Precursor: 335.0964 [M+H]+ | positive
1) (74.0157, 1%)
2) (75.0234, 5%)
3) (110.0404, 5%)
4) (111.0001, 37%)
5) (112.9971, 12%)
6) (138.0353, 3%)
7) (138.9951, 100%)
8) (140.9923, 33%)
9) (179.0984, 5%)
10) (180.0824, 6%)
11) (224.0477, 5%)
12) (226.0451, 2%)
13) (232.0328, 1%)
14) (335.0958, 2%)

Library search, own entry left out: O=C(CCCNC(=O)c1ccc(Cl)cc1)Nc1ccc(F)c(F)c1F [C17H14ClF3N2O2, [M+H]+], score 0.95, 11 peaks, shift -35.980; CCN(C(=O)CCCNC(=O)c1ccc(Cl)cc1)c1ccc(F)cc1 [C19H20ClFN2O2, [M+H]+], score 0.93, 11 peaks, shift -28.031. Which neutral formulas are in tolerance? C17H16ClFN2O2 (+2.1 ppm), C15H12F2N4O3 (+4.1 ppm), C7H20Cl2N8OS (+10.0 ppm); 88 CHNOPSFCl formulas within 10 ppm. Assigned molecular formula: C17H16ClFN2O2. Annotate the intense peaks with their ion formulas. 224.0477 C11H11ClNO2+, 180.0824 C10H11FNO+, 179.0984 C10H12FN2+, 138.9951 C7H4ClO+, 111.0001 C6H4Cl+, 110.0404 C6H5FN+, 75.0234 C6H3+. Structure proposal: O=C(CCCNC(=O)c1ccc(Cl)cc1)Nc1ccc(F)cc1. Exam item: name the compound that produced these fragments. 4-[(4-chlorophenyl)formamido]-N-(4-fluorophenyl)butanamide. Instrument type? Bruker timsTOF Pro 2. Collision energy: stepped 20/40/60 eV. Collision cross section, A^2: 183.3.
